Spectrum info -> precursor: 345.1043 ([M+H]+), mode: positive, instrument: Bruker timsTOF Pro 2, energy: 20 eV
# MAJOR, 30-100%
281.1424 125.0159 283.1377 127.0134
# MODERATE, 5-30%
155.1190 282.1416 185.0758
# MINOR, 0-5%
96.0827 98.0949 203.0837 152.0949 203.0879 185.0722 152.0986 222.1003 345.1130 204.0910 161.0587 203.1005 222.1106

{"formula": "C15H21ClN2O3S", "smiles": "CC(=O)NCC1CCN(S(=O)(=O)Cc2ccccc2Cl)CC1"}
